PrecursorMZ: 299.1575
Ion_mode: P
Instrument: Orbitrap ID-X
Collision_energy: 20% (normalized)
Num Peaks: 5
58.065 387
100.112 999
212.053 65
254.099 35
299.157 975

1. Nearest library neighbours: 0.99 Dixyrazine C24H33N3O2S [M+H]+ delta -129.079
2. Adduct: [M+H]+
3. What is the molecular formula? C18H22N2S
4. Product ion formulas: 212.053 C13H10NS+; 100.112 C6H14N+; 58.065 C3H8N+
5. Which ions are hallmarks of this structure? 58.065 = dimethyliminium
6. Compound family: Organoheterocyclic compounds > Benzothiazines > Phenothiazines
7. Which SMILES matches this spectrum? CC(CN(C)C)CN1c2ccccc2Sc2ccccc21
8. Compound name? trimeprazine
